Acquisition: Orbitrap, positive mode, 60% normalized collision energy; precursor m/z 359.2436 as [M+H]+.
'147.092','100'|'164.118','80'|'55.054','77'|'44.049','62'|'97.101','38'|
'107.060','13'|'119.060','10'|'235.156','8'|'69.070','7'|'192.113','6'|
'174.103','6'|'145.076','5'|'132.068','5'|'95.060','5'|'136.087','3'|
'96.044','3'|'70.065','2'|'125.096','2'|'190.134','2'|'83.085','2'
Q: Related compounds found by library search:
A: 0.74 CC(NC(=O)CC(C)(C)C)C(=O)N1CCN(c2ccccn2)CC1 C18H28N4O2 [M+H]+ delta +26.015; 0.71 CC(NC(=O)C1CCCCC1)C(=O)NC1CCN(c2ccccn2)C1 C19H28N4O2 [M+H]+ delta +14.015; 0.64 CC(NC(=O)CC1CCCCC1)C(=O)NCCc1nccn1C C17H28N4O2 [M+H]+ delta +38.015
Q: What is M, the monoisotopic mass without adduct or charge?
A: 358.2369
Q: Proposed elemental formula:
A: C20H30N4O2
Q: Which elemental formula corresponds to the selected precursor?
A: C20H31N4O2+
Q: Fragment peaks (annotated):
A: 164.118 C9H14N3+, 147.092 C9H11N2+, 97.101 C7H13+, 55.054 C4H7+, 44.049 C2H6N+
Q: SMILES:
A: CC(NC(=O)CC1CCCCC1)C(=O)NC1CCN(c2ccccn2)C1
